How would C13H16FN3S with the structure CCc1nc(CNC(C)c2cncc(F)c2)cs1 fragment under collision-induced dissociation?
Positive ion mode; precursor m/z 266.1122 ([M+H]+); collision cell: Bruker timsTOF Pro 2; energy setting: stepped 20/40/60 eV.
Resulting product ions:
+++, >30%: 126.038 | ++, 5-30%: 124.056 70.996 141.049 96.025 266.113 143.064 | +, <5%: 98.040 77.039 97.045
Collision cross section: 159.7
